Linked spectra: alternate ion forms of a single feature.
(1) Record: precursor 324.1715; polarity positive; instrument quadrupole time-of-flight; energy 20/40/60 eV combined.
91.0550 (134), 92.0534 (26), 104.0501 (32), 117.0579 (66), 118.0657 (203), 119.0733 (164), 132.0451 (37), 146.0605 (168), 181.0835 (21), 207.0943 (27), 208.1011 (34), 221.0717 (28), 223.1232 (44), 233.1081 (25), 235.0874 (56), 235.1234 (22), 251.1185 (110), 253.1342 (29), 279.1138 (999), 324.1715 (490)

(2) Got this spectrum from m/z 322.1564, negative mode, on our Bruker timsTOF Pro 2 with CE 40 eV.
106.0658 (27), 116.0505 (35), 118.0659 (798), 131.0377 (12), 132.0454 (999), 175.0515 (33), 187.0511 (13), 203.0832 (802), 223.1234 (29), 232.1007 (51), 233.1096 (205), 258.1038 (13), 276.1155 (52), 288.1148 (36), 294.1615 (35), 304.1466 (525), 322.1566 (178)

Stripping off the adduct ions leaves 323.1642 from 324.1715 as [M+H]+; 323.1637 from 322.1564 as [M-H]-.
What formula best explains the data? C19H21N3O2
Major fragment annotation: from the [M-H]- precursor, 304.1466 C19H18N3O-; 233.1096 C16H13N2-; 203.0832 C11H11N2O2-; 132.0454 C8H6NO-; 118.0659 C8H8N-
Suggested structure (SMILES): C1CC1c1cc(C(=O)Nc2cc(C(=O)NCC)ccc2C)ccn1
